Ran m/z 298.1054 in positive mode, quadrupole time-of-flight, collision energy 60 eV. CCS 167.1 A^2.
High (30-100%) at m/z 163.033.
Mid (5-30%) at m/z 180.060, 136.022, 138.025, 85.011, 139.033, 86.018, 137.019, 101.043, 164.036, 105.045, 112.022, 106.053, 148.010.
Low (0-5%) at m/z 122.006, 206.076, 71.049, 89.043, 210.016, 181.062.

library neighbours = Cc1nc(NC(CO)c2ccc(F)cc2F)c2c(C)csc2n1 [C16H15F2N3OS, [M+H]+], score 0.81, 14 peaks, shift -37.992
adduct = [M+H]+
candidate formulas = C7H16ClF4N5O (+0.6 ppm), C13H19N3OS2 (+3.9 ppm), C14H20NO2PS (+9.7 ppm), C13H13F6N (+9.8 ppm), C11H21Cl2N3O2 (-10.0 ppm); 40 CHNOPSFCl formulas within 10 ppm
formula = C13H19N3OS2
smiles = CSCC(CCO)Nc1nc(C)nc2scc(C)c12
